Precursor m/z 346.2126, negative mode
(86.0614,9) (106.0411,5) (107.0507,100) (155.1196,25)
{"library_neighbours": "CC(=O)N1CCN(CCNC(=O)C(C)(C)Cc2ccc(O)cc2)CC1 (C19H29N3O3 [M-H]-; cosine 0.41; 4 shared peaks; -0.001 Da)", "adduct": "[M-H]-", "formula": "C19H29N3O3", "fragments": "155.1196 C8H15N2O-; 107.0507 C7H7O-; 86.0614 C4H8NO-", "smiles": "CC(COc1cccc(C)c1)NC(=O)N1CCCC(C(=O)NCC)C1", "instrument": "Bruker timsTOF Pro 2", "collision_energy": "20/40/60 eV combined", "ccs": "190.0"}
